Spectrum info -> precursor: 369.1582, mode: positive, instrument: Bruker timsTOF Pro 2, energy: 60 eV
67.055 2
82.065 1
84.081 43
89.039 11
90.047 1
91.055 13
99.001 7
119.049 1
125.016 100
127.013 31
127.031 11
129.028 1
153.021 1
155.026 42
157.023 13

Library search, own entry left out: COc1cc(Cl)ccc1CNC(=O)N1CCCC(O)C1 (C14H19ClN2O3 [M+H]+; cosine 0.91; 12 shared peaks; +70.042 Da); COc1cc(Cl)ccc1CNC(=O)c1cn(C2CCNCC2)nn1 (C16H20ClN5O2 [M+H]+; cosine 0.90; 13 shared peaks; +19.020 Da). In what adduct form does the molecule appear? [M+H]+. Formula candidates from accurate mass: C17H17FN8O (0.0 ppm), C18H25ClN2O4 (+1.7 ppm), C16H30ClFN2S2 (-3.7 ppm); 82 CHNOPSFCl formulas within 10 ppm. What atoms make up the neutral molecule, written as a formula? C18H25ClN2O4. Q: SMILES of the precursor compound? CCN(CC(=O)O)C1CCN(C(=O)Cc2cc(Cl)ccc2OC)CC1.
